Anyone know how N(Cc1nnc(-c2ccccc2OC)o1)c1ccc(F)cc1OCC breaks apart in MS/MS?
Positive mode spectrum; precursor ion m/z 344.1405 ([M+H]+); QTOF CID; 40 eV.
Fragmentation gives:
strong (>30%): 135.0448 138.0356 [C7H5FNO+] 140.0513 [C7H7FNO+] 153.0593 [C8H8FNO+] 168.0827 [C9H11FNO+] 177.0667
medium (5-30%): 112.0558 [C6H7FN+] 113.0402 [C6H6FO+] 124.0564 [C7H7FN+] 139.0454 [C7H6FNO+]
weak (<5%): 77.0386 [C6H5+] 95.0290 [C6H4F+] 107.0496 [C7H7O+] 126.0723 [C7H9FN+] 152.0508 [C8H7FNO+]
CCS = 179.2
